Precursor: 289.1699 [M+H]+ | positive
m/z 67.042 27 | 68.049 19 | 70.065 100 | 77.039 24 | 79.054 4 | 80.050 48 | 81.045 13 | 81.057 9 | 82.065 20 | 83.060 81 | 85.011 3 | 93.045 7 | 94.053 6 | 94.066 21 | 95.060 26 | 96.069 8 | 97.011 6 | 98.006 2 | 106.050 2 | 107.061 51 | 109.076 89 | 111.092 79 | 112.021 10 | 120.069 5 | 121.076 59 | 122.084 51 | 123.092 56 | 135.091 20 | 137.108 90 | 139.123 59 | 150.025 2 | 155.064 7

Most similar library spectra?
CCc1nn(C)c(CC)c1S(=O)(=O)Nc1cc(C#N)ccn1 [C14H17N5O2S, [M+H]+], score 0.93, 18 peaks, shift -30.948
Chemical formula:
C12H24N4O2S
Looking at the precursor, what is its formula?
C12H25N4O2S+
Which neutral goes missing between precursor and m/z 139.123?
C4H10N2O2S
What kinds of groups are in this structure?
primary amine, sulfonamide, pyrazole
Best-matching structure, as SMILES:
CCc1nn(C)c(CC)c1S(=O)(=O)N(C)C(C)CN
Structure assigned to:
N-(1-aminopropan-2-yl)-3,5-diethyl-N,1-dimethyl-1H-pyrazole-4-sulfonamide
MS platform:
Bruker timsTOF Pro 2
Which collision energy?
60 eV
Collision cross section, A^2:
169.7
